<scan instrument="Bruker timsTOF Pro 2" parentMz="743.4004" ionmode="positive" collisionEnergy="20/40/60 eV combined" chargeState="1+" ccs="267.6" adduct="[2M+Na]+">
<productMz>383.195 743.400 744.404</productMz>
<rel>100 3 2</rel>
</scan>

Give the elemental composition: C20H28N2O4. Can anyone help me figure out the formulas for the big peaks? 383.195 C20H28N2NaO4+. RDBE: 8.
